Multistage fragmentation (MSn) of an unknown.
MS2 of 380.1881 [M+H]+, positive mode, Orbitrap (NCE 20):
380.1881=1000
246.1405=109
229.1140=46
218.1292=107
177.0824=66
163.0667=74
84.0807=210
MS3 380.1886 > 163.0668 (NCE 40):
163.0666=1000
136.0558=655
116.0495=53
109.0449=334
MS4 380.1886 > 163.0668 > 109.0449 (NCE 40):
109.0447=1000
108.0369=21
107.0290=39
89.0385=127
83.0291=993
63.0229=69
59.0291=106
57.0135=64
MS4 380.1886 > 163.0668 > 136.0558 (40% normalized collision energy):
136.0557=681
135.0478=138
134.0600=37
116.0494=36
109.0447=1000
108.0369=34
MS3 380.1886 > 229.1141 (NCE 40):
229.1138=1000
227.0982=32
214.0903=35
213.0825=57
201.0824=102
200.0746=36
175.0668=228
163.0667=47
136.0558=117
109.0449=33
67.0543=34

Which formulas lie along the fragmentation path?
C21H23FN5O+ -(C12H15N3O)-> C9H8FN2+ -(C2H2N2)-> C7H6F+
C21H23FN5O+ -(C12H15N3O)-> C9H8FN2+ -(CHN)-> C8H7FN+
C21H23FN5O+ -(C7H9N3O)-> C14H14FN2+
1. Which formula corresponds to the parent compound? C21H22FN5O
2. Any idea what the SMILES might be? O=C(CCc1cncnc1)N1CCCCC1c1ncc(-c2cccc(F)c2)[nH]1
